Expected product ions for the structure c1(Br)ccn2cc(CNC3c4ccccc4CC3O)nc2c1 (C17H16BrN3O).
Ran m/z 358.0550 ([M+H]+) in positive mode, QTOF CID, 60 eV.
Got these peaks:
strong (>30%): 105.070 [C8H9+] 182.956 208.971 [C8H6BrN2+]
medium (5-30%): 77.039 [C6H5+] 79.055 [C6H7+] 91.055 [C7H7+] 103.055 [C8H7+] 115.055 [C9H7+] 133.065 [C9H9O+] 155.945
weak (<5%): 104.037 130.053 [C8H6N2+]
CCS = 176.8
